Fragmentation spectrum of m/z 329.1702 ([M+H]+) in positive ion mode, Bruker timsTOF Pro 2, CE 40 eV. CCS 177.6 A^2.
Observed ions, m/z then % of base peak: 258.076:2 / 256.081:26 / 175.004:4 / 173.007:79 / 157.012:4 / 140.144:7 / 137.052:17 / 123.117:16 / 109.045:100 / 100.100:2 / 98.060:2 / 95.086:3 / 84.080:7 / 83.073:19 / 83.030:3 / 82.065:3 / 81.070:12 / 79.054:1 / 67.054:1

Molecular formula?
C16H25FN2O2S
Assigned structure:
Cc1cc(S(=O)(=O)NC2CC(C)(C)NC(C)(C)C2)ccc1F
Name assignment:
4-fluoro-3-methyl-N-(2,2,6,6-tetramethylpiperidin-4-yl)benzene-1-sulfonamide
